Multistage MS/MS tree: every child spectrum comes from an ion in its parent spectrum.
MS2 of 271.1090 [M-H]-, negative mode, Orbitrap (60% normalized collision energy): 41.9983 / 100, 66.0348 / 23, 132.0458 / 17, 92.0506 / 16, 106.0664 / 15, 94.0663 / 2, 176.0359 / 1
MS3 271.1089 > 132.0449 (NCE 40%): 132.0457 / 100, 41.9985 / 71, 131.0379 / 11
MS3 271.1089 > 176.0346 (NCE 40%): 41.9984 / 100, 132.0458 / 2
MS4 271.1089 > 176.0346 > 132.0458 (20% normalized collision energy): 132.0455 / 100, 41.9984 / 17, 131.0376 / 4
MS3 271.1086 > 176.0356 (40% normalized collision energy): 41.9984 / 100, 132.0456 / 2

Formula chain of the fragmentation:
C15H15N2O3- -(C7H9NO2)-> C8H6NO-
C15H15N2O3- -(C6H9N)-> C9H6NO3- -(CO2)-> C8H6NO-
Molecular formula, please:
C15H16N2O3
Tentative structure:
C1CCCC1(C#N)C(=O)Nc1cc(C(=O)O)ccc1C
